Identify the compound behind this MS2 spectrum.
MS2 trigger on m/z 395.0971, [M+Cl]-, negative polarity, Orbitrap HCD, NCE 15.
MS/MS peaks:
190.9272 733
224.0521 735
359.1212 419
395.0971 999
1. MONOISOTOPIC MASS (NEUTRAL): 360.1285
2. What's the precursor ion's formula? C19H18ClF2N2O3-
3. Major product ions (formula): 359.1212 C19H17F2N2O3-
4. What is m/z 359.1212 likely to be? C19H17F2N2O3-
5. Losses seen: ClH (hydrogen chloride) to 359.1212
6. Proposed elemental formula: C19H18F2N2O3
7. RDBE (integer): 11
8. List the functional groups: amide, lactam, methoxy, benzene ring, aryl fluoride
9. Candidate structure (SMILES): COc1ccc(N2CC(C(=O)NCc3cc(F)cc(F)c3)CC2=O)cc1
10. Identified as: N-[(3,5-difluorophenyl)methyl]-1-(4-methoxyphenyl)-5-oxopyrrolidine-3-carboxamide
